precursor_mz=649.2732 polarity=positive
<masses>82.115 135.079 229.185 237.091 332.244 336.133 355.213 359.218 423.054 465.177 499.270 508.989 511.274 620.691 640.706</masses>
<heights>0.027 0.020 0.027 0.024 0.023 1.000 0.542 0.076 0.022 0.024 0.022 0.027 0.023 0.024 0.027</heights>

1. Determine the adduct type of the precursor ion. [2M+Na]+
2. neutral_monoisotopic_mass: 313.1426
3. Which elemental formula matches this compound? C17H19N3O3
4. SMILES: C1CC1N(CC(C)C(=O)O)C(=O)c1ccc(-n2cccn2)cc1
5. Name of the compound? 3-{N-cyclopropyl-1-[4-(1H-pyrazol-1-yl)phenyl]formamido}-2-methylpropanoic acid
6. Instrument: Bruker timsTOF Pro 2
7. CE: 20 eV
8. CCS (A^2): 296.5
